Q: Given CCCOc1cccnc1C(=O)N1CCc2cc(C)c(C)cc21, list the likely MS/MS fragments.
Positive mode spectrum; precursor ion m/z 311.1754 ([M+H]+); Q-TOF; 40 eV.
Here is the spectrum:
[78.035,12]
[80.050,7]
[94.029,53]
[108.045,37]
[117.058,7]
[118.066,7]
[120.045,48]
[121.053,56]
[122.024,18]
[124.040,7]
[134.061,11]
[135.068,22]
[136.076,100]
[146.061,13]
[148.113,8]
[164.071,28]
